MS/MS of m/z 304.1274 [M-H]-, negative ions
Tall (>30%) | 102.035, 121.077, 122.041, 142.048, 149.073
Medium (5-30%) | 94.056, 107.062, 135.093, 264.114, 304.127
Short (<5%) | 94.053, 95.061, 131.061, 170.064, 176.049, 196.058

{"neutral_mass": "305.1340", "candidate_formulas": "C11H15N9O2 (-0.6 ppm), C11H23N5OS2 (+0.9 ppm), C16H17F2N3O (+2.3 ppm), C8H21F2N5O3S (+4.5 ppm), C11H23F3NO3P (-6.8 ppm); 25 CHNOPSFCl formulas within 10 ppm", "formula": "C16H17F2N3O", "smiles": "Cc1ncc2n1CC(C(=O)Nc1cccc(C(F)F)c1)CC2", "name": "N-[3-(difluoromethyl)phenyl]-3-methyl-5H,6H,7H,8H-imidazo[1,5-a]pyridine-6-carboxamide", "instrument": "Bruker timsTOF Pro 2", "collision_energy": "40 eV", "ccs": "175.1"}
